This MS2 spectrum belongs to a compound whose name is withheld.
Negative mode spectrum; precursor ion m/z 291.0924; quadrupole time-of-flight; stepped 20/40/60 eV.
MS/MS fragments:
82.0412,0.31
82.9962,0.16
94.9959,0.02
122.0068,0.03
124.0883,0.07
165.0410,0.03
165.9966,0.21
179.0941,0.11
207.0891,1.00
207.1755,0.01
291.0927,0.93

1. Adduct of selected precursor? [M-H]-
2. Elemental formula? C13H16N4O2S
3. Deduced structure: CC(C)n1nccc1NC(=O)CNC(=O)c1cccs1
4. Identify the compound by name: N-[1-(propan-2-yl)-1H-pyrazol-5-yl]-2-[(thiophen-2-yl)formamido]acetamide
